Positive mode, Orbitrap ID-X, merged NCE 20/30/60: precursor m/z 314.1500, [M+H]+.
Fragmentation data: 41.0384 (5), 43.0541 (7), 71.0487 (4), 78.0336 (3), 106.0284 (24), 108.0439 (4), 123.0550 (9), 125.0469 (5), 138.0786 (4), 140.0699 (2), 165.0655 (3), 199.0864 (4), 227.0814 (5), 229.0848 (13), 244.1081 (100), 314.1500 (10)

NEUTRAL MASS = 313.1426
FORMULA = C17H19N3O3
NAME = N-[4-(isobutyrylamino)-3-methoxyphenyl]nicotinamide
SMILES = O(C)c1cc(NC(=O)c2cccnc2)ccc1NC(=O)C(C)C
